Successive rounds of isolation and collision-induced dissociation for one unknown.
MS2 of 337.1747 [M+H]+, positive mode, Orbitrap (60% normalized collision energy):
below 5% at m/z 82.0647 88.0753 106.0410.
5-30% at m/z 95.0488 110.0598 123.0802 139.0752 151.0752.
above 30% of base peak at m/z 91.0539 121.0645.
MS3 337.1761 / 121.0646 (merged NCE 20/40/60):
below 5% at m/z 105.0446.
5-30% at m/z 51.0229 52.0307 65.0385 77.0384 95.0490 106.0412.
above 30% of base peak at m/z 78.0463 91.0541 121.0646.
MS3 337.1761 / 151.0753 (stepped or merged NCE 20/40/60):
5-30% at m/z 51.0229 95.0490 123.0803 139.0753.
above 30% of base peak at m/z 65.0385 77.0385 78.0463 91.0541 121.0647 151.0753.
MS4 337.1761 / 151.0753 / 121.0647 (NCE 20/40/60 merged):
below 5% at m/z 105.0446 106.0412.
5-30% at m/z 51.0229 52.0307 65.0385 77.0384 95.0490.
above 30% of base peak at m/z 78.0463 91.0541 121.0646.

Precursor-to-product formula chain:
C17H25N2O5+, minus C9H16N2O4 gives C8H9O+
C17H25N2O5+, minus C8H14N2O3 gives C9H11O2+, minus CH2O gives C8H9O+
Based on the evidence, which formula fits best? C17H24N2O5. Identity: N-(2,5-DIMETHOXYBENZYL)-1-(2-METHOXYETHYL)-5-OXO-3-PYRROLIDINECARBOXAMIDE. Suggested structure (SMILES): COCCN1CC(C(=O)NCc2cc(OC)ccc2OC)CC1=O.
